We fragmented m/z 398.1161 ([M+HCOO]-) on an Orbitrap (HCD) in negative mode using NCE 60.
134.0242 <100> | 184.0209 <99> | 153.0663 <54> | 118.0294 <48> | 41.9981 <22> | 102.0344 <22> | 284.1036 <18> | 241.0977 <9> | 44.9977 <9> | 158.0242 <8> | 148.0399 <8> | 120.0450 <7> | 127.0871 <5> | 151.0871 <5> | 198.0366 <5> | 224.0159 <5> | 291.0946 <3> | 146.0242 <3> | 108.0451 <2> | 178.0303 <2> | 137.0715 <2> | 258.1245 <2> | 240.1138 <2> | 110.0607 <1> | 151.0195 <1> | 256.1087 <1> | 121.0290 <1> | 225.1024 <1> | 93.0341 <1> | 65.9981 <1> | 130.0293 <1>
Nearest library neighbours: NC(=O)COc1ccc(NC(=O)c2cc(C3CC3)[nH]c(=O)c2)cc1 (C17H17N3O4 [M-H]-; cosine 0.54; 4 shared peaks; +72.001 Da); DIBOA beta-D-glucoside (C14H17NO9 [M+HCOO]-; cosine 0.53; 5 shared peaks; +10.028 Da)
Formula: C16H17F2N3O4
What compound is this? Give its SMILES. NC(=O)C1(NC(=O)CN2C(=O)C(F)(F)Oc3ccccc32)CCCC1
